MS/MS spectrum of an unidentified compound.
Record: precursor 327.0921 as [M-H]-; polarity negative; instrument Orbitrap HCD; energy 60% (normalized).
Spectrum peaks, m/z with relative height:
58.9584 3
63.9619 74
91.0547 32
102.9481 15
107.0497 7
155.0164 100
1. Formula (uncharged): C16H16N4O2S
2. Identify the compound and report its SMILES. Cc1ccc(S(=O)(=O)Nn2nnc(-c3ccccc3)c2C)cc1
